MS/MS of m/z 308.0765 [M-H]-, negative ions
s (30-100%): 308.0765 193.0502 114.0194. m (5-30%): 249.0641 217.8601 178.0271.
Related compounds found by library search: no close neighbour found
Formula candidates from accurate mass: C10H19F4NOS2 (-2.1 ppm), C11H15N7S2 (+2.4 ppm), C14H15NO7 (-3.5 ppm), C10H20ClN5S2 (-3.5 ppm); 22 CHNOPSFCl formulas within 5 ppm
Q: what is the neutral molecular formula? C14H15NO7
Note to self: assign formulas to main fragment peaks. 249.0641 C12H11NO5-; 193.0502 C10H9O4-; 178.0271 C9H6O4-
Chemical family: Benzopyrans / 1-benzopyrans
Any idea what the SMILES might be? COc1c(O)c(C)cc2oc(NC(C)C(=O)O)c(O)c(=O)c12
Which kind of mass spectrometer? Orbitrap ID-X
CE: NCE 20
